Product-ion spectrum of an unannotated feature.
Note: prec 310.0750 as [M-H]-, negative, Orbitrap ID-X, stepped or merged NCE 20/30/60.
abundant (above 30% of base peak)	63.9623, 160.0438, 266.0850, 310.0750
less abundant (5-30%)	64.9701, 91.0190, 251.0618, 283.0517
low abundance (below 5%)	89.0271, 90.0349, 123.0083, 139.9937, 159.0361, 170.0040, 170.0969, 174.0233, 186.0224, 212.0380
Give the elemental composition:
C14H17NO5S
Assigned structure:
COc1cc(C(=O)O)ccc1S(=O)(=O)NC1CC=CCC1
